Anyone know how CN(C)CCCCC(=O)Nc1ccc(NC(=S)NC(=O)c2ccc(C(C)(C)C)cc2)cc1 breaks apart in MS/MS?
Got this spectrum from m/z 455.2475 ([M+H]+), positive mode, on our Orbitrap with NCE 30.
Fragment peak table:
# >30%
233.075 [C12H13N2OS+] 278.133 [C14H20N3OS+]
# 5-30%
128.107 [C7H14NO+] 236.176 [C13H22N3O+]
# <5%
191.118 [C11H15N2O+]
